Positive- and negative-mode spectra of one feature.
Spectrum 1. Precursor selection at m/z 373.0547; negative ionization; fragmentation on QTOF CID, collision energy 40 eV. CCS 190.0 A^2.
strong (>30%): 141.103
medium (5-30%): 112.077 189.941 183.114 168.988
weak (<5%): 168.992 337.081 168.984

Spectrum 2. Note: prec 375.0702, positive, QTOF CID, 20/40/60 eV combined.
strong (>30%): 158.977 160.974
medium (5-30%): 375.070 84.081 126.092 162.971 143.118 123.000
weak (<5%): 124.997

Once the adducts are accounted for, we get 374.0620 from 373.0547 as [M-H]-, 374.0629 from 375.0702 as [M+H]+.
{"formula": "C16H20Cl2N2O2S", "fragments": "from the [M+H]+ precursor, 158.977 C7H5Cl2+; 143.118 C7H15N2O+; 126.092 C7H12NO+; 123.000 C7H4Cl+; 84.081 C5H10N+", "smiles": "CC(=O)N1CCC(NC(=O)CSCc2ccc(Cl)cc2Cl)CC1", "name": "N-(1-acetylpiperidin-4-yl)-2-{[(2,4-dichlorophenyl)methyl]sulfanyl}acetamide"}
